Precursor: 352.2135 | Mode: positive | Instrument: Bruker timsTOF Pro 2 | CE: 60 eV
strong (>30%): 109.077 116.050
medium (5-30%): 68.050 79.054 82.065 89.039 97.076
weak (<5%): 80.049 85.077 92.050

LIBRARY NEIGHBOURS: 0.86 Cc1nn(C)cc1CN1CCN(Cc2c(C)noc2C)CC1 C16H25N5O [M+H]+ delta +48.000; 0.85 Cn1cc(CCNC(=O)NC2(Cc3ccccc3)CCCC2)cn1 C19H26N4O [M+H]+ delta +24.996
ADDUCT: [M+H]+
FORMULA: C20H25N5O
SMILES: Cc1cc(C)n(CC(=O)N2CCN(Cc3ccc(C#N)cc3)CC2C)n1
